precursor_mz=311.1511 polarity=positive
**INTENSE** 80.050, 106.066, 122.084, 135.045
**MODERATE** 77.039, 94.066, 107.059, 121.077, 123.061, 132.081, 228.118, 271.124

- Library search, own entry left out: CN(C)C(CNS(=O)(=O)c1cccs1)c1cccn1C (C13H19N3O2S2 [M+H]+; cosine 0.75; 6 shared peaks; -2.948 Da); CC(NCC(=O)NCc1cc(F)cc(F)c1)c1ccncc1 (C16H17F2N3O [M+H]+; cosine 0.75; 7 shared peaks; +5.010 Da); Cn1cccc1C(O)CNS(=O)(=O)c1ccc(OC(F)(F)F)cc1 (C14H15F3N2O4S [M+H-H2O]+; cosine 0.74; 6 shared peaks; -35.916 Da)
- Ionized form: [M+H]+
- Which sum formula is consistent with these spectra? C17H18N4O2
- Neutral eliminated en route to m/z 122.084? C10H9N2O2
- DBE: 11
- Identify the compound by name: {[5-(4-methoxyphenyl)-1,2,4-oxadiazol-3-yl]methyl}[1-(pyridin-4-yl)ethyl]amine
- SMILES: COc1ccc(-c2nc(CNC(C)c3ccncc3)no2)cc1
- MS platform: Bruker timsTOF Pro 2
- Collision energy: 40 eV
- Collision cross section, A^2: 175.4
